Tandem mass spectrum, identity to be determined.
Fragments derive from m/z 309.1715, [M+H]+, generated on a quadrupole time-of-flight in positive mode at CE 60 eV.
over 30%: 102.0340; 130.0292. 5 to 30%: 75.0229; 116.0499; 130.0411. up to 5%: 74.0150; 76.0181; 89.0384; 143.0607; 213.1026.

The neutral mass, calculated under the [M+H]+ assumption, is 309.1715 - 1.0073 = 308.1642 Da.
Taking C18H20N4O from the 24 candidates at 10 ppm (+1.7 ppm error, RDBE 11).
Assign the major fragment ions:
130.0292 C8H4NO+, loss of C10H17N3
116.0499 C8H6N+, loss of C10H15N3O
102.0340 C7H4N+, loss of C11H17N3O
75.0229 C6H3+, loss of C12H18N4O
Parts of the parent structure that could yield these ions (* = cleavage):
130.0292 *C(=O)c1cccc(C#N)c1
102.0340 *c1cccc(C#N)c1
75.0229 *c1cccc(*)c1
These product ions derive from Cc1cc(C)n(CC2CCCN2C(=O)c2cccc(C#N)c2)n1, molecular formula C18H20N4O.
